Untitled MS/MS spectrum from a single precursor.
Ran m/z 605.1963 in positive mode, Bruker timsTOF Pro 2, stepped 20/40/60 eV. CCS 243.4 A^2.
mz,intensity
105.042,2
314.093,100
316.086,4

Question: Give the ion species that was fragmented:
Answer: [2M+Na]+
Question: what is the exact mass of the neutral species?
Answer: 291.1041
Question: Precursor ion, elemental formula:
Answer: C28H34N6NaO4S2+
Question: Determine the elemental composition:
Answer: C14H17N3O2S
Question: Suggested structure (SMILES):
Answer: CCOc1ccc(NC(=O)CSc2nccn2C)cc1
